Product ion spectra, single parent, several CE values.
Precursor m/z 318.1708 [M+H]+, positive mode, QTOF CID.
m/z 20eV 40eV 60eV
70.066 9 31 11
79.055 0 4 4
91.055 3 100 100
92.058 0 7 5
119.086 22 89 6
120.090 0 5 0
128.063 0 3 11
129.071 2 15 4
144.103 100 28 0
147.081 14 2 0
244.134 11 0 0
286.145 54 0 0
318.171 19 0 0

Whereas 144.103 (C7H14NO2+) is the most intense fragment under gentle conditions, 91.055 (C7H7+) prevails under harsh ones.
{"formula": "C18H23NO4", "smiles": "COC(=O)CC1CCCN1C(=O)C1(c2ccccc2)CC(O)C1"}
